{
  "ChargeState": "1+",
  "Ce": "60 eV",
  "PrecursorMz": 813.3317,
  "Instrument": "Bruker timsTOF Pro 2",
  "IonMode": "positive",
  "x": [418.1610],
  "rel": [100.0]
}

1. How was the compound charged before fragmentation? [2M+Na]+
2. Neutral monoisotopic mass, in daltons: 395.1708
3. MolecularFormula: C21H24F3NO3
